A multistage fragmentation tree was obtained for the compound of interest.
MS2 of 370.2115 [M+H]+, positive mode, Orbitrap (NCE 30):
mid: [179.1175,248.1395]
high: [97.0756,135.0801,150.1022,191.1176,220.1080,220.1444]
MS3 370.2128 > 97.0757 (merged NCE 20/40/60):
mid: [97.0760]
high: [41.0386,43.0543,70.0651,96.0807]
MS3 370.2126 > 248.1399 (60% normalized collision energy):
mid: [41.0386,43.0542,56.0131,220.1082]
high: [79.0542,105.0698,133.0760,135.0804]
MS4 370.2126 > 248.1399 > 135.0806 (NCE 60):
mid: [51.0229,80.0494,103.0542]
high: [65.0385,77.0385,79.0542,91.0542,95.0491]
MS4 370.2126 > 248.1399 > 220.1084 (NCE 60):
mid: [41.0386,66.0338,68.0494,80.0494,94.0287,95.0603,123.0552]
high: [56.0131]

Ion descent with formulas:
C21H28N3O3+ -(C16H19NO3)-> C5H9N2+
C21H28N3O3+ -(C8H10O)-> C13H18N3O2+ -(C4H7N3O)-> C9H11O+
C21H28N3O3+ -(C8H10O)-> C13H18N3O2+ -(C2H4)-> C11H14N3O2+
formula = C21H27N3O3
smiles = Cc1ccc(C)c(OCC(=O)N2CCC3CCC32c2nnc(C(C)C)o2)c1
